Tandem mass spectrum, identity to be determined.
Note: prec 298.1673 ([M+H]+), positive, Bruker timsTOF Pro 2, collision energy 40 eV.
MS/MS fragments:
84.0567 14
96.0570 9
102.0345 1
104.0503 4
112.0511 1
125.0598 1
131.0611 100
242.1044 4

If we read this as [M+H]+, the neutral should be 298.1673 - 1.0073 = 297.1600 Da.
Against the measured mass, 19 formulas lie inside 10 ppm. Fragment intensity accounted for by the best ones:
C13H20FN5O2 -0.3 ppm, 97%
C14H24N3O2P -2.0 ppm, 100%
C16H19N5O +3.6 ppm, 100%
C13H23N5OS -7.8 ppm, 97%
C13H29ClNO2P -8.1 ppm, 93%
Candidate C16H19N5O preferred (+3.6 ppm, RDBE 10); candidates such as C14H24N3O2P achieve the same coverage only with more heteroatom kinds.
Interpretation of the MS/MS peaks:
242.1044 C12H12N5O+, loss of butene (C4H8)
131.0611 C8H7N2+, loss of C8H13N3O
104.0503 C7H6N+, loss of C9H14N4O
96.0570 C4H6N3+, loss of C12H14N2O
84.0567 C3H6N3+, loss of C13H14N2O
Here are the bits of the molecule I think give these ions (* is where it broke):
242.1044 *n1cc(NC(=O)CNc2ccc(C#N)cc2)cn1
131.0611 *CNc1ccc(C#N)cc1
104.0503 *c1ccc(C#N)cc1
84.0567 *Nc1cnn(*)c1
The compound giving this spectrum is N-(1-tert-butyl-1H-pyrazol-4-yl)-2-[(4-cyanophenyl)amino]acetamide, C16H19N5O, SMILES CC(C)(C)n1cc(NC(=O)CNc2ccc(C#N)cc2)cn1.
